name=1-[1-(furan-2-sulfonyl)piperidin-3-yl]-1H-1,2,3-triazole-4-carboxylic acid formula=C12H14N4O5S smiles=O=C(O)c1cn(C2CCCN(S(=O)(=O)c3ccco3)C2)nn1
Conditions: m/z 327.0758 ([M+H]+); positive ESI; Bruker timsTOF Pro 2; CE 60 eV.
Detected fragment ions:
strong (>30%): 80.0502 [C5H6N+] 83.0134 130.9800 [C4H3O3S+]
medium (5-30%): 77.0393 82.0660 [C5H8N+] 83.0738 [C5H9N+] 94.0294 94.0657 122.0970
weak (<5%): 67.0187 [C4H3O+] 68.0503 [C4H6N+] 79.0552 93.0579 106.0653 114.9847 [C4H3O2S+]
Collision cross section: 169.9
